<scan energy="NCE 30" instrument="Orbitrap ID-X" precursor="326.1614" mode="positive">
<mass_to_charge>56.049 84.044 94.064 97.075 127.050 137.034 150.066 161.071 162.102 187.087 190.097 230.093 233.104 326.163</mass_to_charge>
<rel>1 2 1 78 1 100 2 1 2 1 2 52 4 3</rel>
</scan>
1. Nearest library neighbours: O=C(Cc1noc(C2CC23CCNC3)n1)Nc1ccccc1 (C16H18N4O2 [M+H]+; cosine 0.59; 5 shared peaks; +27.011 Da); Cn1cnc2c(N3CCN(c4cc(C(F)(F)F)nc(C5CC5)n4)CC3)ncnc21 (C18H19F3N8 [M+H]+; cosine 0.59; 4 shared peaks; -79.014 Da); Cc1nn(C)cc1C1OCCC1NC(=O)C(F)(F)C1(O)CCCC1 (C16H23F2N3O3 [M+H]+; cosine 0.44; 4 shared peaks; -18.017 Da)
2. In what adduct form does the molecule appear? [M+H]+
3. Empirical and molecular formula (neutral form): C17H19N5O2
4. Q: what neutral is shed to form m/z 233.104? C6H7N
5. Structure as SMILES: c1(NC(=O)C2=C(C)NC(=O)NC2c2cn(C)nc2C)ccccc1
